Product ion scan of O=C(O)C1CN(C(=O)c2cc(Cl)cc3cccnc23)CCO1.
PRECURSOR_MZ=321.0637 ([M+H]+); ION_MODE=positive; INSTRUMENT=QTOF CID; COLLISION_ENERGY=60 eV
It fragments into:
{162.0114, 100},{127.0425, 39},{190.0060, 19},{126.0344, 15},{154.0407, 5},{135.0000, 4},{99.0235, 2}
Ion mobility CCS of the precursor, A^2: 165.7
